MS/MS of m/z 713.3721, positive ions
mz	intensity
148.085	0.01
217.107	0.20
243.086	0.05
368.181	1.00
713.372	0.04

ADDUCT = [2M+Na]+
FORMULA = C16H23N7O2
FRAGMENTS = 368.181 C16H23N7NaO2+; 243.086 C10H12N4NaO2+; 217.107 C11H13N4O+
SMILES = c1cn(C(C)C)nc1NC(=O)NC1CCCN(c2ccn(C)n2)C1=O
INSTRUMENT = Bruker timsTOF Pro 2
COLLISION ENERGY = 20/40/60 eV combined
CCS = 257.5
